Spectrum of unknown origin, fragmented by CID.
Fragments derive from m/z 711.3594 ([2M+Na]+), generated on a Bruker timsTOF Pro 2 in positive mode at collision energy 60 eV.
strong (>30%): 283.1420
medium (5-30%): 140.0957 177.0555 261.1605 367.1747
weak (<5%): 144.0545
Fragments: 367.1747 C18H24N4NaO3+; 283.1420 C15H20N2NaO2+; 261.1605 C15H21N2O2+
Formula: C18H24N4O3
Smiles: Cc1noc(C2CN(C(=O)COc3ccc(C)c(C)c3)CCN2C)n1
